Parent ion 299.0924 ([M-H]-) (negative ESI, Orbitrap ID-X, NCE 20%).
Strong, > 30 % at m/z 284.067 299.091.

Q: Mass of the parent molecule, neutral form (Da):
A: 300.0998
Q: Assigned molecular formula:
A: C17H16O5
Q: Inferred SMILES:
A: COc1cc(O)c(O)c(OC)c1C(=O)C=Cc1ccccc1
Q: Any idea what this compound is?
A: (E)-1-(3,4-dihydroxy-2,6-dimethoxyphenyl)-3-phenylprop-2-en-1-one
